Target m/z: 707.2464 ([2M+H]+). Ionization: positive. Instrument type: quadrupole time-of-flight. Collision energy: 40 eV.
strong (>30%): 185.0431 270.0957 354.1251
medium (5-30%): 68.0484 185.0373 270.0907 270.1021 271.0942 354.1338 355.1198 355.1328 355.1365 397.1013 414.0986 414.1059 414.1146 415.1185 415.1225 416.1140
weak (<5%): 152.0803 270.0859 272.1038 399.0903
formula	C16H17F2N3O4
fragments	152.0803 C7H10N3O+; 68.0484 C4H6N+
groups	amide; alcohol; benzene ring; pyrrolidine; aryl fluoride
smiles	CCOc1ccc(F)c(C(=O)N2CC(O)CC2c2nc(C)no2)c1F
